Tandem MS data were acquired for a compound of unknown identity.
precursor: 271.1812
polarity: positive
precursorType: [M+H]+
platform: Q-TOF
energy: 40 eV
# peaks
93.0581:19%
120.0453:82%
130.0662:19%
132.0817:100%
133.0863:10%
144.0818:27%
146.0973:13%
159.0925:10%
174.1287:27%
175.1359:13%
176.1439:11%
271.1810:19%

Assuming [M+H]+, subtracting the adduct gives 271.1812 - 1.0073 = 270.1739 Da for the neutral.
Within 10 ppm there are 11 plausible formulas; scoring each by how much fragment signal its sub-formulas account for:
C17H22N2O +2.6 ppm, 97%
C7H20F2N8O +4.1 ppm, 66%
C10H19FN8 +8.3 ppm, 55%
C17H22N2O explains the most fragment signal, so it is taken as the formula (+2.6 ppm, 8 rings plus double bonds).
Can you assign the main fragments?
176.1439 C12H18N+, loss of C5H5NO
175.1359 C12H17N+, loss of C5H6NO
174.1287 C12H16N+, loss of C5H7NO
146.0973 C10H12N+, loss of C7H11NO
144.0818 C10H10N+, loss of C7H13NO
132.0817 C9H10N+, loss of C8H13NO
130.0662 C9H8N+, loss of C8H15NO
120.0453 C7H6NO+, loss of C10H17N
93.0581 C6H7N+, loss of C11H16NO
Bond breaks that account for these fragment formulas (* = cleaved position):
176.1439 *C(c1cccnc1)C1CCCCC1
175.1359 *C(c1cccnc1)C1CCCCC1
174.1287 *C(c1cccnc1)C1CCCCC1
120.0453 *C(=O)C(*)c1cccnc1
We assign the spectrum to N-(but-2-yn-1-yl)-2-cyclohexyl-2-(pyridin-3-yl)acetamide, formula C17H22N2O, SMILES c1cncc(C(C(=O)NCC#CC)C2CCCCC2)c1.
